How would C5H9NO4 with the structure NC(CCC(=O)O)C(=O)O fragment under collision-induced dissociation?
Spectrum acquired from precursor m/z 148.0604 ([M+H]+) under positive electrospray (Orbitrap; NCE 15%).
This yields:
84.044 100 C4H6NO+
130.050 65 C5H8NO3+
102.055 53 C4H8NO2+
148.060 29 C5H10NO4+
